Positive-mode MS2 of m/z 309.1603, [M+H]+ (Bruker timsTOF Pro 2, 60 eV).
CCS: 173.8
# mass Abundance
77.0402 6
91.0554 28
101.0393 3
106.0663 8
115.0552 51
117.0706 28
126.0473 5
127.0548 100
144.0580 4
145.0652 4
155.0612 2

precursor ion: C19H21N2O2+
fragments: 127.0548 C10H7+, 117.0706 C9H9+, 115.0552 C9H7+, 106.0663 C7H8N+, 91.0554 C7H7+
diagnostic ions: 91.0554 = benzyl/tropylium; 77.0402 = phenyl
formula: C19H20N2O2
rdbe: 11
smiles: NC(=O)CCN(C(=O)C1CC1c1ccccc1)c1ccccc1
name: 3-[N-phenyl-1-(2-phenylcyclopropyl)formamido]propanamide
